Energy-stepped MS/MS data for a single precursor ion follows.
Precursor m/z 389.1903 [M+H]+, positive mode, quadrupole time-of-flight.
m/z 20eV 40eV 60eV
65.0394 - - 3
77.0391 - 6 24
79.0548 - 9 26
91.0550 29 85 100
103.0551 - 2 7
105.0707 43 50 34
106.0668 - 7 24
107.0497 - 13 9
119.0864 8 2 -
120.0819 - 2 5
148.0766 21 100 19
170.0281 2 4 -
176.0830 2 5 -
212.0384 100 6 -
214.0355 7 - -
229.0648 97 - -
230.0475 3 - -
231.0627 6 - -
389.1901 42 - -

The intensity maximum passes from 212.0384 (C9H10NO3S+) at low energy to 91.0550 (C7H7+) at high energy.
Q: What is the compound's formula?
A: C21H28N2O3S
Q: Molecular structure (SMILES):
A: CC(=O)Nc1cc(S(=O)(=O)NCC(Cc2ccccc2)C(C)C)ccc1C
Q: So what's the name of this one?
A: N-{5-[(2-benzyl-3-methylbutyl)sulfamoyl]-2-methylphenyl}acetamide
